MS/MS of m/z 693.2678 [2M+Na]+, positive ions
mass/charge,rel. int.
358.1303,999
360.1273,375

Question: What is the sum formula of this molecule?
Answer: C17H22ClN3O2
Question: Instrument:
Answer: Bruker timsTOF Pro 2
Question: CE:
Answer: 20 eV
Question: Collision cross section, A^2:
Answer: 249.9
